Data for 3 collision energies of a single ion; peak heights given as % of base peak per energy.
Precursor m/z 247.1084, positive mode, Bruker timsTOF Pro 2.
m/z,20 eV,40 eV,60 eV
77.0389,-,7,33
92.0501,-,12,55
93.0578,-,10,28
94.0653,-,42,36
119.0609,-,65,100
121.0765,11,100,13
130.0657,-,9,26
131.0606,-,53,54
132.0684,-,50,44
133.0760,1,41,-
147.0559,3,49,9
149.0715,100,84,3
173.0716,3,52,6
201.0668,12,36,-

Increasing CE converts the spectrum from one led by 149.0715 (C8H9N2O+) to one led by 119.0609 (C7H7N2+).
Question: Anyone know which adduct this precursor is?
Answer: [M+H]+
Question: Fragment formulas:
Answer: 201.0668 C11H9N2O2+; 173.0716 C10H9N2O+; 149.0715 C8H9N2O+; 147.0559 C8H7N2O+; 133.0760 C8H9N2+; 132.0684 C8H8N2+; 131.0606 C8H7N2+; 130.0657 C9H8N+
Question: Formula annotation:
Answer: C13H14N2O3
Question: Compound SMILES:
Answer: O=C1CN(C(=O)C2CCOC2)c2ccccc2N1
Question: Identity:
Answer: 4-(oxolane-3-carbonyl)-1,2,3,4-tetrahydroquinoxalin-2-one
